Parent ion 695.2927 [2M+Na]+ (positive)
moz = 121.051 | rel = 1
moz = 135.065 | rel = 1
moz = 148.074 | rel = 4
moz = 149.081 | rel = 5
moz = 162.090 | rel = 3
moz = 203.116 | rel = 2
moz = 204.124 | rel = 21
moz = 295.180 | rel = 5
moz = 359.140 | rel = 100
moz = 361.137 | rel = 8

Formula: C17H24N2O3S
Smiles: O=C(C1CCCN(S(=O)(=O)Cc2ccccc2)C1)N1CCCC1
Instrument: Bruker timsTOF Pro 2
Collision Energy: 60 eV
Ccs: 257.5
